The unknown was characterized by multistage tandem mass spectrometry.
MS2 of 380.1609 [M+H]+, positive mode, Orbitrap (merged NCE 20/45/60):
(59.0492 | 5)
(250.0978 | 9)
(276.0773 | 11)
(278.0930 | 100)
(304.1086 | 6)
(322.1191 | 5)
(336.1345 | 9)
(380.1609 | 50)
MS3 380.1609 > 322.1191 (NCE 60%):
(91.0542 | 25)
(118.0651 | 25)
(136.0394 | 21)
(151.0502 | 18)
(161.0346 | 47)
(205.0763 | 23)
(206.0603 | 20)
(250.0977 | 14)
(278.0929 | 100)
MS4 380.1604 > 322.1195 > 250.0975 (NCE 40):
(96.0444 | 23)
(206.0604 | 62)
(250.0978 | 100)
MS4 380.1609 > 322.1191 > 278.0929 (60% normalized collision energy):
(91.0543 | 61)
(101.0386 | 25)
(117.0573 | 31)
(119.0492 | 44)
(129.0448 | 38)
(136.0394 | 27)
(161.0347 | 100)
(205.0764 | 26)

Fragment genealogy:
C21H22N3O4+ -(C3H6O)-> C18H16N3O3+ -(C3H4O2)-> C15H12N3O+
C21H22N3O4+ -(C3H6O)-> C18H16N3O3+ -(C2H4O)-> C16H12N3O2+
{"formula": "C21H21N3O4", "class": "Organoheterocyclic compounds > Diazanaphthalenes > Benzodiazines", "smiles": "C#Cc1cccc(Nc2ncnc3cc(OCCOC)c(OCCO)cc23)c1"}
